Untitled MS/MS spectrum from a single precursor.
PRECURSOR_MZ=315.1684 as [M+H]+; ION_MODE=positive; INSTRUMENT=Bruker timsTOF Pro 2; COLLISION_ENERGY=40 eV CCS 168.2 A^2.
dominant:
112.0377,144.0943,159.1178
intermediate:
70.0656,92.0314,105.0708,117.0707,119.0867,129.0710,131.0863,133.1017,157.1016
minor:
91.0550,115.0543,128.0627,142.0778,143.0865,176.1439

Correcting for [M+H]+, the parent compound comes out at 315.1684 - 1.0073 = 314.1611 Da.
For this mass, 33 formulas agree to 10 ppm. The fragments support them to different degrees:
C11H19FN8O2 -1.2 ppm, 100%
C16H21F3N2O +1.7 ppm, 100%
C13H22F4N2O2 -2.0 ppm, 95%
C12H23N6O2P -2.8 ppm, 100%
Spectrum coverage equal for C16H21F3N2O and C11H19FN8O2. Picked C16H21F3N2O, +1.7 ppm, RDBE 6.
So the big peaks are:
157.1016 C12H13+, loss of C4H9F3N2O
133.1017 C10H13+, loss of C6H9F3N2O
112.0377 C3H5F3N+, loss of C13H17NO
92.0314 C3H4F2N+, loss of C13H18FNO
70.0656 C4H8N+, loss of C12H14F3NO; pyrrolinium (proline/pyrrolidine immonium)
What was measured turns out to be N(CC(=O)N1CCCC1c1cc(C)ccc1C)CC(F)(F)F, i.e. C16H21F3N2O.
Stereo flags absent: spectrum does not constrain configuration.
